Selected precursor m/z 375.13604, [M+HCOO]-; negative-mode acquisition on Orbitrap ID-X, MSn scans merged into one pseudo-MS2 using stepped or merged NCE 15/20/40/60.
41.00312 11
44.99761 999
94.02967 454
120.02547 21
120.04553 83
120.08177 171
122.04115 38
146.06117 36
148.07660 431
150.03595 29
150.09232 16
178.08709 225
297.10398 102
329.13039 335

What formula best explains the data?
C18H19FN2O3
Formula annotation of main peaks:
329.13039 C18H18FN2O3-; 178.08709 C10H12NO2-; 148.07660 C9H10NO-; 120.08177 C8H10N-; 94.02967 C5H4NO-
Structure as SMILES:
COc1cc(=O)n2c(c1C(=O)NCc1ccc(F)cc1)CCCC2
